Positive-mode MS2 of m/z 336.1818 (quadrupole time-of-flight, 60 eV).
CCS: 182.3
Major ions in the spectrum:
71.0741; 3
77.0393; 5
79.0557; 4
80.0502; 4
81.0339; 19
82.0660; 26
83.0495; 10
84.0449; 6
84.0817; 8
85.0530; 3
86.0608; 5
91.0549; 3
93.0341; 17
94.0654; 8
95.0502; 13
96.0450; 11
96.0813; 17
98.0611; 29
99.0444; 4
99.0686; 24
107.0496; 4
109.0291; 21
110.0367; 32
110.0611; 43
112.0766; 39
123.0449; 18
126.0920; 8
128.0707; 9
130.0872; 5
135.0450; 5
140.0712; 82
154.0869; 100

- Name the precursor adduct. [M+H]+
- Molecule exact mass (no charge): 335.1733
- Identify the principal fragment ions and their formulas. 154.0869 C8H12NO2+, 140.0712 C7H10NO2+, 110.0611 C6H8NO+
- Propose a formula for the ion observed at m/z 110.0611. C6H8NO+
- Which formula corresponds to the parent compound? C18H25NO5
- Count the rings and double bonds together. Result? 7
- Detected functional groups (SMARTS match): amide, benzene ring, morpholine
- Structure, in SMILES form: CCCOc1ccc(OCC(=O)N2CCOCC23CCOC3)cc1
